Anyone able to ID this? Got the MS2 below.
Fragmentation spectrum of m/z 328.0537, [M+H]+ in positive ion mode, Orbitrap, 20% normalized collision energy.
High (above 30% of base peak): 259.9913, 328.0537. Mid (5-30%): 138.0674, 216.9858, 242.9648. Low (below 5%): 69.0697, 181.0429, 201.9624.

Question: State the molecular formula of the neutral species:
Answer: C14H18BrNO3
Question: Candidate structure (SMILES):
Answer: O=C(NC1CCCC1)c1cc(OC)c(Br)c(OC)c1
